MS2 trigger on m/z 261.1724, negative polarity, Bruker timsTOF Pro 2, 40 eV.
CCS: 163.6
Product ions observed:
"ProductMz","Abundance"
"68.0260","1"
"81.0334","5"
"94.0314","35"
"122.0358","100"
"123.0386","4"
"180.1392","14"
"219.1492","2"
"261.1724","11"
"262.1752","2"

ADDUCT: [M-H]-
NEUTRAL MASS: 262.1794
PRECURSOR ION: C14H21N4O-
FRAGMENTS: 180.1392 C11H18NO-, 122.0358 C5H4N3O-, 81.0334 C5H5O-
FORMULA: C14H22N4O
GROUPS: amide; pyrrolidine
SMILES: C(CC(=O)N1CC(C)(C)C2CCCC21)c1c[nH]nn1
